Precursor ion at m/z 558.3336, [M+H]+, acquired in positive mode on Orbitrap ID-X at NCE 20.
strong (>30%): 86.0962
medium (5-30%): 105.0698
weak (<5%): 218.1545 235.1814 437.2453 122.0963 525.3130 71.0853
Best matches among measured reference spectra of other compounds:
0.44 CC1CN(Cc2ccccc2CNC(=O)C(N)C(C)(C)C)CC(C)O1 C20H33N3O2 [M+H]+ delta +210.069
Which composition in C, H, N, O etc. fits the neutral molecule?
C34H43N3O4
Write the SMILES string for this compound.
c1ccc(C(C)NC(=O)C(NC(=O)C(CCCc2ccc(-c3ccccc3)c(C)c2)CC(=O)NO)C(C)(C)C)cc1
